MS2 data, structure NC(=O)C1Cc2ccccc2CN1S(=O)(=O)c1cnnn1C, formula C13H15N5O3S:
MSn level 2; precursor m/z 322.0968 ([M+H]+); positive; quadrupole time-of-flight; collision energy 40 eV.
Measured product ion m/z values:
82.040  39 = C3H4N3+
83.048  22
84.056  11 = C3H6N3+
91.055  2 = C7H7+
103.054  7 = C8H7+
115.055  5 = C9H7+
117.057  6
117.996  10
130.066  67 = C9H8N+
132.081  100 = C9H10N+
148.019  9
158.063  2
159.092  4 = C10H11N2+
163.031  3
175.088  4 = C10H11N2O+
211.054  4 = C9H11N2O2S+
218.035  11
